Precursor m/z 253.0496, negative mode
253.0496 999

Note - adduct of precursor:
[M-H]-
Monoisotopic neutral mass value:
254.0579
Elemental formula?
C15H10O4
Instrument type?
Orbitrap ID-X
Collision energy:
NCE 20%
